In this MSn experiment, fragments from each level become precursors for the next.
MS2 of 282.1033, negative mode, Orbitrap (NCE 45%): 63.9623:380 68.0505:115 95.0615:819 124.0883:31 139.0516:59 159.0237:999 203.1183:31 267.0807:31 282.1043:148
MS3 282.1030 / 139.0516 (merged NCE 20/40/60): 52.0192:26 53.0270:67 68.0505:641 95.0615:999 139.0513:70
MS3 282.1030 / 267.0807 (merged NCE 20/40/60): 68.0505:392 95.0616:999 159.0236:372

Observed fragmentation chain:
C11H16N5O2S-, minus CH3 gives C10H13N5O2S-
Adduct	[M-H]-
Formula	C11H17N5O2S
Smiles	CCc1nn(C)cc1NS(=O)(=O)c1c(C)cnn1C
Name	N-(3-ethyl-1-methyl-1H-pyrazol-4-yl)-1,4-dimethyl-1H-pyrazole-5-sulfonamide
